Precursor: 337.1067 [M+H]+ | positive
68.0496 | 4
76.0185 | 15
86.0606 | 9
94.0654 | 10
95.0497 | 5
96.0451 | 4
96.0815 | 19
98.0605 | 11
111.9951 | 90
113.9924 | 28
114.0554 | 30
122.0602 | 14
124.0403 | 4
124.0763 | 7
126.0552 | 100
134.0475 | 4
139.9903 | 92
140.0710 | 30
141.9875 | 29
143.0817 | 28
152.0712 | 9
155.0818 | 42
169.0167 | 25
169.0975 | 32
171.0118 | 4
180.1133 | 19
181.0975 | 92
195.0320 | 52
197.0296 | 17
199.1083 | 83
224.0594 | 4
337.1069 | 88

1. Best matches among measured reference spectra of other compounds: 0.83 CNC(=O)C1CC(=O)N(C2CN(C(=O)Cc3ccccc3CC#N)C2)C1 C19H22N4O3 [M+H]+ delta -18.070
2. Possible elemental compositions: C18H18F2O2S (-0.4 ppm), C15H17ClN4O3 (+1.5 ppm), C11H15F3N6OS (+4.2 ppm), C8H19F2N4O6P (-4.8 ppm), C14H14F2N6S (+7.6 ppm); 92 CHNOPSFCl formulas within 10 ppm
3. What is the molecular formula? C15H17ClN4O3
4. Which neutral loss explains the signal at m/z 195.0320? C6H10N2O2
5. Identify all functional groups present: amide, lactam, pyridine, aryl chloride
6. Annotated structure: CNC(=O)C1CC(=O)N(C2CN(C(=O)c3cncc(Cl)c3)C2)C1
7. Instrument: Bruker timsTOF Pro 2
8. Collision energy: 20/40/60 eV combined
9. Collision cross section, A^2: 175.1
